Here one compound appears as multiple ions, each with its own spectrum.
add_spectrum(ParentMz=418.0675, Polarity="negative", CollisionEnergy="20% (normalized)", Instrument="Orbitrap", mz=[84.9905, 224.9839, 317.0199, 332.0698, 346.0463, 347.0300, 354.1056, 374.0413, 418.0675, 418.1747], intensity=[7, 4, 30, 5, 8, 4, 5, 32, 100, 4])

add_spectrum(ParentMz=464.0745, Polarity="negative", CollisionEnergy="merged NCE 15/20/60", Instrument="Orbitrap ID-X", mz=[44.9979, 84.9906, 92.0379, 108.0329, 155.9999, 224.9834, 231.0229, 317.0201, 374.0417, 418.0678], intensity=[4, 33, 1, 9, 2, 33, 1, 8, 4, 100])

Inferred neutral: 419.0748 from 418.0675 as [M-H]-; 419.0763 from 464.0745 as [M+HCOO]-
Formula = C16H16F3N3O5S
Fragments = from the [M+HCOO]- precursor, 418.0678 C16H15F3N3O5S-, 224.9834 C7H4F3O3S-, 84.9906 CF3O-
Smiles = CC(O)CNC(=O)c1ncc(S(=O)(=O)c2ccc(OC(F)(F)F)cc2)cc1N
